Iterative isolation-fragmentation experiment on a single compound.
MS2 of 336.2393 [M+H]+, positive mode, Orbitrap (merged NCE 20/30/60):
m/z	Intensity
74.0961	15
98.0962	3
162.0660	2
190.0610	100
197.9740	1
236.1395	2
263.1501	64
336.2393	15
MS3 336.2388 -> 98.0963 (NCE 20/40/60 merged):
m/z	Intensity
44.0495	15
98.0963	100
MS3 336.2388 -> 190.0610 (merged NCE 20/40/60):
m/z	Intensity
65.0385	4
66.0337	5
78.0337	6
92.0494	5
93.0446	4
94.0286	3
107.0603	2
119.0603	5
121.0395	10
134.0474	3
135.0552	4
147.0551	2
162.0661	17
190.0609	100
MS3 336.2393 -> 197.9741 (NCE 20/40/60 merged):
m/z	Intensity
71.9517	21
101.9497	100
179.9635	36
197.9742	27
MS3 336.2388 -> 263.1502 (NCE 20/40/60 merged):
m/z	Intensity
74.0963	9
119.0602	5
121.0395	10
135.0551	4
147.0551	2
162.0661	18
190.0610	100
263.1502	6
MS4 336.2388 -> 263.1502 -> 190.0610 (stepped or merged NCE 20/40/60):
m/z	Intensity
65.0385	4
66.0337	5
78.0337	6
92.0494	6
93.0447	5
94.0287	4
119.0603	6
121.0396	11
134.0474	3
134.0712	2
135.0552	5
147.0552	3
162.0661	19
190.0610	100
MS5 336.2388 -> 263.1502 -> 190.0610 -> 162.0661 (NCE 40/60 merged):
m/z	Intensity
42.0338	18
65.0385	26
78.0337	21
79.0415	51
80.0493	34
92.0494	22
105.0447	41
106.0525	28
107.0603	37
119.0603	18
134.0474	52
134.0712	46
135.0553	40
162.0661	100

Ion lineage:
C17H30N5O2+ -(C8H22N2)-> C9H8N3O2+
C17H30N5O2+ -(C4H11N)-> C13H19N4O2+ -(C4H11N)-> C9H8N3O2+ -(CO)-> C8H8N3O+
Formula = C17H29N5O2
Name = N'-(5-{[(diethylamino)carbonyl]amino}-2,6-dimethyl-3-pyridinyl)-N,N-diethylurea
Smiles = CCN(CC)C(=O)Nc1cc(NC(=O)N(CC)CC)c(C)nc1C
